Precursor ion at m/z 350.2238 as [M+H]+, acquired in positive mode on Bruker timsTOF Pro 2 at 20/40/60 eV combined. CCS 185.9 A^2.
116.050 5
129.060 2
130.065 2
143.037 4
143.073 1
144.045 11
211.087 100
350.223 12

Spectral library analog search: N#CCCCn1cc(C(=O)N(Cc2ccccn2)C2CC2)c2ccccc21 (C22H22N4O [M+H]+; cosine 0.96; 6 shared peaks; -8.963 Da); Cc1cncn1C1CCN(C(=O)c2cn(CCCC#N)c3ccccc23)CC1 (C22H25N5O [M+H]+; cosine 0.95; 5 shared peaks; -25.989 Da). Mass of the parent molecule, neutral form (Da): 349.2154. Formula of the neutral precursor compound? C22H27N3O. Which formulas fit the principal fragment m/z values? 211.087 C13H11N2O+; 144.045 C9H6NO+; 116.050 C8H6N+. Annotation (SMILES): N#CCCCn1cc(C(=O)N(C2CCCCC2)C2CC2)c2ccccc21.
